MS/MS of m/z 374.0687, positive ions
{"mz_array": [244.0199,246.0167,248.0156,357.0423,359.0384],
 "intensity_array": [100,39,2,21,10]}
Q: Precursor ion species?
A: [M+NH4]+
Q: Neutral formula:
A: C13H13ClN4O4S
Q: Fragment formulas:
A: 357.0423 C13H14ClN4O4S+, 244.0199 C10H11ClNO2S+
Q: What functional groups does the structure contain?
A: amide; sulfonamide; benzene ring; pyrrolidine; aryl chloride
Q: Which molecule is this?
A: 5-[1-(3-chlorobenzenesulfonyl)pyrrolidin-2-yl]-1,2,4-oxadiazole-3-carboxamide
Q: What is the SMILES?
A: NC(=O)c1noc(C2CCCN2S(=O)(=O)c2cccc(Cl)c2)n1
Q: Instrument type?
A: Bruker timsTOF Pro 2
Q: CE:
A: 20 eV
Q: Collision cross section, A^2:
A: 181.3
